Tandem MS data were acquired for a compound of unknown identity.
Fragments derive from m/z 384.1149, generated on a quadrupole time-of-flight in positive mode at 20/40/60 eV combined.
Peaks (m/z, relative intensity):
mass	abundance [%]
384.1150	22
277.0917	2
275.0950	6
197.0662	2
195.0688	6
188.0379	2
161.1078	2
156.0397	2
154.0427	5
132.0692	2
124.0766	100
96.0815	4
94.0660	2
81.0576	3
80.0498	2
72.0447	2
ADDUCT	[M+H]+
FORMULA	C17H22ClN3O3S
SMILES	N(C)(C)S(=O)(=O)c1ccc(CN2CCN(c3ccccc3Cl)CC2)o1
